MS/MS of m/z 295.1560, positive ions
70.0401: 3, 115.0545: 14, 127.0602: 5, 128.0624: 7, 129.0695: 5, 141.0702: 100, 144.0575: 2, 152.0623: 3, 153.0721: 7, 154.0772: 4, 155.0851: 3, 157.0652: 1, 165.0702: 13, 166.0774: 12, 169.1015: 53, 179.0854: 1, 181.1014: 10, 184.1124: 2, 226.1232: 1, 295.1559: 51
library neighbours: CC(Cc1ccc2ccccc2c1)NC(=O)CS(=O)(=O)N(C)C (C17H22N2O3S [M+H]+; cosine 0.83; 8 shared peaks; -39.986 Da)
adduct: [M+H]+
candidate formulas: C17H18N4O (+2.3 ppm), C11H20F2N4O3 (-5.5 ppm), C12H18F4N4 (+6.7 ppm), C12H24FN2O3P (-7.3 ppm), C14H28ClO2P (-9.6 ppm); 21 CHNOPSFCl formulas within 10 ppm
formula: C17H18N4O
smiles: CC(Cc1ccc2ccccc2c1)NC(=O)Cn1cncn1
name: N-[1-(naphthalen-2-yl)propan-2-yl]-2-(1H-1,2,4-triazol-1-yl)acetamide
instrument: Bruker timsTOF Pro 2
collision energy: 20/40/60 eV combined
ccs: 161.9
